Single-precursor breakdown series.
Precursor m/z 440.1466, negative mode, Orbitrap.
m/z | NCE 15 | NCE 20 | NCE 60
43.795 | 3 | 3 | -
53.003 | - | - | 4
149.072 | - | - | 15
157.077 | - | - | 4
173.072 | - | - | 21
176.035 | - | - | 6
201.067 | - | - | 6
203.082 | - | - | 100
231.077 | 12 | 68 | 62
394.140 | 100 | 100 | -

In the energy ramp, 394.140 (C21H20N3O5-) starts as the base peak and 203.082 (C11H11N2O2-) ends as it.
What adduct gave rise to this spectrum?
[M+HCOO]-
Assign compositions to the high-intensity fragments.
394.140 C21H20N3O5-, 231.077 C12H11N2O3-, 203.082 C11H11N2O2-, 173.072 C10H9N2O-, 149.072 C8H9N2O-
Based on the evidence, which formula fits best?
C21H21N3O5
Translate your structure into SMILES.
O=C(Nc1cnc2c(c1)COCC2)C1CC(=O)N(c2ccc3c(c2)OCCO3)C1
